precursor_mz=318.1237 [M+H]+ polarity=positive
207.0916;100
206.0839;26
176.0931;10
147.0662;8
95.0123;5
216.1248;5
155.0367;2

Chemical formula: C19H15N3O2
Determine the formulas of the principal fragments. 207.0916 C14H11N2+, 206.0839 C14H10N2+, 95.0123 C5H3O2+
Which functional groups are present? amide; benzene ring; furan; imidazole
Please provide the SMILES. O=C(NC(c1ccccc1)c1nc2ccccc2[nH]1)c1ccco1
Instrument: Orbitrap ID-X
Which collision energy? 60% (normalized)
